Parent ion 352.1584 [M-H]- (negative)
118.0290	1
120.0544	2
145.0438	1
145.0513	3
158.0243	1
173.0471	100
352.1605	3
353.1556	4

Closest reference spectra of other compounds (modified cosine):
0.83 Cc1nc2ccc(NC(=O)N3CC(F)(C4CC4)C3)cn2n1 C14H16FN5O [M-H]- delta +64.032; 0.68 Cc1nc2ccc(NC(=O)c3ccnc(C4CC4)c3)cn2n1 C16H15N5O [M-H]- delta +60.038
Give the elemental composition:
C19H20FN5O
PRECURSOR_FORMULA:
C19H19FN5O-
What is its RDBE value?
12
Candidate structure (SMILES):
Cc1nc2ccc(NC(=O)N3CCC(C)(c4cccc(F)c4)C3)cn2n1
So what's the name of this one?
3-(3-fluorophenyl)-3-methyl-N-{2-methyl-[1,2,4]triazolo[1,5-a]pyridin-6-yl}pyrrolidine-1-carboxamide
Which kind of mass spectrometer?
Bruker timsTOF Pro 2
CE:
40 eV
CCS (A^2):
211.8
